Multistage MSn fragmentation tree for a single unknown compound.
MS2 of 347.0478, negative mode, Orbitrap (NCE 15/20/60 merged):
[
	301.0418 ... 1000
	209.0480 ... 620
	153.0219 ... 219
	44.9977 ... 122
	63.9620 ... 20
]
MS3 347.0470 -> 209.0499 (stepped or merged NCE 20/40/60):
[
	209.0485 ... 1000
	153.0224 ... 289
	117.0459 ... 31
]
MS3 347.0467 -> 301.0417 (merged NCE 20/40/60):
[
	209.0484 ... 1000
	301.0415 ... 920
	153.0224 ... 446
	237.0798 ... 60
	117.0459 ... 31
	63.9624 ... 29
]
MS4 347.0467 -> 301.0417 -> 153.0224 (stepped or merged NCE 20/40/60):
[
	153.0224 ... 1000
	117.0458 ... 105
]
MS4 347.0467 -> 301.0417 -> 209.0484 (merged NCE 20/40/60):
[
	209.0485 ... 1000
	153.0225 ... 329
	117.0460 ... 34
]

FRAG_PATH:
C13H16ClN2O5S- -(CH2O2)-> C12H14ClN2O3S- -(C5H8O3S)-> C7H6ClN2-
C13H16ClN2O5S- -(CH2O2)-> C12H14ClN2O3S- -(C2H4O2S)-> C10H10ClN2O-
Adduct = [M+HCOO]-
Formula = C12H15ClN2O3S
Smiles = CCC(=O)Nc1ccc(Cl)c(N2CCCS2(=O)=O)c1
